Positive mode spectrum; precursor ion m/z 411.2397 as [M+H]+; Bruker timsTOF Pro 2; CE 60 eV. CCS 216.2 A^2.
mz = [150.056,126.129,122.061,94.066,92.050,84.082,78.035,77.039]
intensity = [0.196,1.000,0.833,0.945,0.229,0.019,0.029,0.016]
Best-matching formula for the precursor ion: C23H31N4O3+. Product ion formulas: 150.056 C8H8NO2+; 126.129 C8H16N+; 122.061 C7H8NO+; 94.066 C6H8N+; 92.050 C6H6N+. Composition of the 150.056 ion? C8H8NO2+. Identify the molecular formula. C23H30N4O3. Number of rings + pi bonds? 11. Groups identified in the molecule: amide; tertiary amine; benzene ring; pyridine; long alkyl chain. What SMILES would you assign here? Cc1ccn(CC(=O)Nc2ccc(NC(=O)CN3CCCCCCC3)cc2)c(=O)c1.
